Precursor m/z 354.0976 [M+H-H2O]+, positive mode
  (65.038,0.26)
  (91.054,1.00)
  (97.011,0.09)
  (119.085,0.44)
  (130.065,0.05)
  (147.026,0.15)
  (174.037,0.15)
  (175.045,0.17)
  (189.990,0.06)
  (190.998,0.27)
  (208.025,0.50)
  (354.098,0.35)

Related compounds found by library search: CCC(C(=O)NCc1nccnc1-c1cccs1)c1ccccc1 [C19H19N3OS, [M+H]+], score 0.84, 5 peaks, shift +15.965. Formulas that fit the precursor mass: C20H21NO2S2 (-1.3 ppm), C8H21F3N5O4PS (+1.3 ppm), C14H24Cl2FN3OS (+2.1 ppm); 51 CHNOPSFCl formulas within 5 ppm. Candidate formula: C20H21NO2S2. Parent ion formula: C20H20NOS2+. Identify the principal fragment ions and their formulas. 208.025 C10H10NS2+, 190.998 C10H7S2+, 119.085 C9H11+, 97.011 C5H5S+, 91.054 C7H7+. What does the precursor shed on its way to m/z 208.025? C10H10O. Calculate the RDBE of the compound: 11. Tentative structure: CCC(C(=O)NCc1ccc(C(O)c2ccsc2)s1)c1ccccc1. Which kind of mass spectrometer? Orbitrap ID-X, MSn scans merged into one pseudo-MS2. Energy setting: stepped or merged NCE 20/30/40/60.
